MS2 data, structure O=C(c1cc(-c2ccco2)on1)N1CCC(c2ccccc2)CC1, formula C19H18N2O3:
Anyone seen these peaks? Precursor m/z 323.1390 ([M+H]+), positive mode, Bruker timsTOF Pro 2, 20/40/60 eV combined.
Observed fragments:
[
• mz 323.140 abund 100
• mz 91.055 abund 49
• mz 145.102 abund 43
• mz 188.108 abund 42
• mz 117.071 abund 30
• mz 115.055 abund 12
• mz 130.079 abund 11
• mz 105.071 abund 10
• mz 160.113 abund 8
• mz 95.014 abund 7
• mz 131.086 abund 7
• mz 162.019 abund 6
• mz 129.071 abund 6
• mz 143.087 abund 6
• mz 160.077 abund 6
]
